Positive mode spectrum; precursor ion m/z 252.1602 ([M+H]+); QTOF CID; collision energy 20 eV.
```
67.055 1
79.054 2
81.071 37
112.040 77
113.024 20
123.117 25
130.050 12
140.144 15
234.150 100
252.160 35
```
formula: C14H21NO3
fragments: 234.150 C14H20NO2+; 123.117 C9H15+; 113.024 C5H5O3+; 112.040 C5H6NO2+; 81.071 C6H9+
neutral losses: H2O (water) to 234.150
smiles: O=C(O)C1CC1C(=O)NC1CCCC(C2CC2)C1
